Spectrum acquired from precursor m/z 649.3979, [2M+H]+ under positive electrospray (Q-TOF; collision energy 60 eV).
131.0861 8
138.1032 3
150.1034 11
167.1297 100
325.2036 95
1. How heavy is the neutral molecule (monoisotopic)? 324.1950
2. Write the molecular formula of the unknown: C19H24N4O
3. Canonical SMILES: O=C(NCc1nnc2n1CCCCC2)C1CCCc2ccccc21
